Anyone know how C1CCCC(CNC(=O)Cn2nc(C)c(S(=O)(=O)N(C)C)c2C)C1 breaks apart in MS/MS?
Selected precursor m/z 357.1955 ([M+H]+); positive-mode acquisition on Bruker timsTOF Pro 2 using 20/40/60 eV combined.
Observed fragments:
77.0387/5,
86.0061/7,
95.0861/7 C7H11+,
97.1017/6 C7H13+,
109.0767/8 C6H9N2+,
123.0561/9,
127.0331/9 C5H7N2S+,
155.0280/29 C6H7N2OS+,
171.0227/14,
173.0387/6,
198.0336/7,
216.0440/6 C7H10N3O3S+,
216.0803/10 C8H14N3O2S+,
266.1323/5 C13H20N3OS+,
312.1379/38 C14H22N3O3S+,
357.1960/100 C16H29N4O3S+
